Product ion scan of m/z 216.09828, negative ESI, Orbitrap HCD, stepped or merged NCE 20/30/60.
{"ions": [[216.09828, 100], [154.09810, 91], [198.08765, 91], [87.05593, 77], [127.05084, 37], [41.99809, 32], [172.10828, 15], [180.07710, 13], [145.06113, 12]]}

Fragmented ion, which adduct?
[M-H]-
Top-ranked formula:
C8H15N3O4
Best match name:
l-Alanyl-l-glutamine
2D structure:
CC(N)C(=O)NC(CCC(N)=O)C(=O)O
